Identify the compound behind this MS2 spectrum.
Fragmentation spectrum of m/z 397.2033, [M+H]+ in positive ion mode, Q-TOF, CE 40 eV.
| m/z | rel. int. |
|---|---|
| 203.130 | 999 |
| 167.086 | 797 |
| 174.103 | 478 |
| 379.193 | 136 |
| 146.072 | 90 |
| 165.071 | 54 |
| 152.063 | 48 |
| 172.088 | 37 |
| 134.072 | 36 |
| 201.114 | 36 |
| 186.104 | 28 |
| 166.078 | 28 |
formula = C25H24N4O
smiles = O=C(C(c1ccccc1)c1ccccc1)N1CCCC(c2nnc3ccccn23)C1
